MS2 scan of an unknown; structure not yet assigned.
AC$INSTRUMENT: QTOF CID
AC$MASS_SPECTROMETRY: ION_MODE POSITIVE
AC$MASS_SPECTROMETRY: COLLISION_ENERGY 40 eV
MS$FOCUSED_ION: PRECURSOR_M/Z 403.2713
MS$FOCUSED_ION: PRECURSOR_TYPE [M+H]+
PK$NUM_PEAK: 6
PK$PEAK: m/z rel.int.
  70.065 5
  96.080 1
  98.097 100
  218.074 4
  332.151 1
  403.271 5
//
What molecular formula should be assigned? C22H34N4O3
In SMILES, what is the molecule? Cc1ccc(NC(=O)COC2CCN(C)CC2)cc1NC(=O)CN1CCCCC1
